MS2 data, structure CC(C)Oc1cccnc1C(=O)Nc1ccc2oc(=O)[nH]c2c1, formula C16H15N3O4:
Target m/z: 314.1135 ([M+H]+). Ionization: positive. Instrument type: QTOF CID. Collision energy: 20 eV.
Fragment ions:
strong (>30%): 122.024 272.067
medium (5-30%): 94.029 164.071 254.057 314.114
weak (<5%): 146.060 151.051
CCS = 176.9
